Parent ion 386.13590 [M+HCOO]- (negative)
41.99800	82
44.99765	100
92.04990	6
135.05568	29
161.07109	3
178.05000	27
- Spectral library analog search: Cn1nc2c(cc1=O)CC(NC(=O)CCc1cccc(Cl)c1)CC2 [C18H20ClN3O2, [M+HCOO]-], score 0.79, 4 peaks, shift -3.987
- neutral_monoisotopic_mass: 341.1376
- Candidate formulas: C18H19N3O4 (+0.4 ppm), C11H25ClN5O3P (-1.9 ppm), C11H16F5N7 (-3.0 ppm), C21H18F3N (-4.2 ppm), C12H28N3O2PS2 (+4.8 ppm); 29 CHNOPSFCl formulas within 5 ppm
- Neutral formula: C18H19N3O4
- Major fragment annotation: 92.04990 C6H6N-; 41.99800 CNO-
- Which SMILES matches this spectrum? Cc1ccc(C(=O)NCCNC(=O)c2ccc3c(c2)OCCO3)cn1
- Instrument: Orbitrap ID-X
- CE: NCE 60
